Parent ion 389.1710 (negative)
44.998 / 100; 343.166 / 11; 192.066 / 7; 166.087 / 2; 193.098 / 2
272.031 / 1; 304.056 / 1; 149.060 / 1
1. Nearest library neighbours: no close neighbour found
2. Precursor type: [M+HCOO]-
3. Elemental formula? C19H24N2O4
4. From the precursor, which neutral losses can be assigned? CH2O2 (formic acid from the adduct) to 343.166
5. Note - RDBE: 9
6. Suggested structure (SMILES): C(=O)(NCC(O)c1cccc(OC)c1)NC(C)c1cccc(OC)c1
7. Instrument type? Orbitrap ID-X
8. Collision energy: NCE 20
